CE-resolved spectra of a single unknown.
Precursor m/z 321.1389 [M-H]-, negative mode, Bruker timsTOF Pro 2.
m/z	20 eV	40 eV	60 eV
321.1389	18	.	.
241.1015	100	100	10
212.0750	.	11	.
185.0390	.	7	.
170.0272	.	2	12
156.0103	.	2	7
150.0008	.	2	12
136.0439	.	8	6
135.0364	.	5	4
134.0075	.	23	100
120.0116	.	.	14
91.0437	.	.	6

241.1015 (C11H17N2O2S-) rules the low-energy spectrum, and 134.0075 (C7H4NS-) rules the high-energy one.
Assign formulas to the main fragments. 241.1015 C11H17N2O2S-, 212.0750 C10H14NO2S-, 170.0272 C7H8NO2S-, 150.0008 C7H4NOS-, 134.0075 C7H4NS-, 120.0116 C3H6NO2S-. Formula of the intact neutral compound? C15H22N4O2S. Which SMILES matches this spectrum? CC(C)(C)NS(=O)(=O)c1ccccc1CNCc1ncc[nH]1.
